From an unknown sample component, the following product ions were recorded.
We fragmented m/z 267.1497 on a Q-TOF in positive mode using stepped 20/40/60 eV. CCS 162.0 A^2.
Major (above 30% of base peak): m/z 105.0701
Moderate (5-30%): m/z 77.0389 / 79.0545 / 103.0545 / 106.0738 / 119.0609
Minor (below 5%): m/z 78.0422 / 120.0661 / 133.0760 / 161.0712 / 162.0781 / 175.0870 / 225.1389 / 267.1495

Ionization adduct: [M+H]+. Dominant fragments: 119.0609 C7H7N2+; 105.0701 C8H9+; 103.0545 C8H7+; 79.0545 C6H7+; 77.0389 C6H5+. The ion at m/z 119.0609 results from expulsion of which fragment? C10H12O. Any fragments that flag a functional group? 77.0389 = phenyl. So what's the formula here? C17H18N2O. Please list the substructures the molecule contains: lactam; aniline nitrogen; benzene ring. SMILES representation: Cc1cccc(CN2CCC(=O)Nc3ccccc32)c1. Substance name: 5-[(3-methylphenyl)methyl]-2,3,4,5-tetrahydro-1H-1,5-benzodiazepin-2-one.
